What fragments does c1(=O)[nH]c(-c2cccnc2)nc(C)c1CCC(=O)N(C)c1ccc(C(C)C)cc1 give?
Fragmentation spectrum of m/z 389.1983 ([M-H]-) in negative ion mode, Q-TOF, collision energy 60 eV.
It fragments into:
strong (>30%): 212.083 [C12H10N3O-] 225.055 [C12H7N3O2-] 198.068 [C11H8N3O-]
medium (5-30%): 148.113 [C10H14N-] 199.075 240.078 [C13H10N3O2-]
weak (<5%): 238.063 [C13H8N3O2-] 186.066 [C10H8N3O-]
Ion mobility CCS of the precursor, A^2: 194.2
